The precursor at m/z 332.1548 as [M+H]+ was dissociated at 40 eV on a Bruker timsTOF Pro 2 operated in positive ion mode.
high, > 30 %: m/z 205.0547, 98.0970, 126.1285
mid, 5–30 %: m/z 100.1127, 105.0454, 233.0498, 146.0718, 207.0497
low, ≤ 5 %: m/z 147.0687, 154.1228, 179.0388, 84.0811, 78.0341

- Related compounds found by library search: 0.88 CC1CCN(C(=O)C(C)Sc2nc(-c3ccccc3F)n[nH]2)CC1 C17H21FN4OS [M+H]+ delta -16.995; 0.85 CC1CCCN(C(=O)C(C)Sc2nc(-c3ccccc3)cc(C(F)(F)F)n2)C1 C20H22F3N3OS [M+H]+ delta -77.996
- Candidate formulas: C16H21N5OS (+2.5 ppm), C15H26ClN3OS (-3.0 ppm), C18H22ClN3O (+7.2 ppm); 43 CHNOPSFCl formulas within 10 ppm
- Predicted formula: C16H21N5OS
- Equivalents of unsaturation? 9
- Please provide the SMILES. CC1CCN(C(=O)C(C)Sc2n[nH]c(-c3ccccn3)n2)CC1
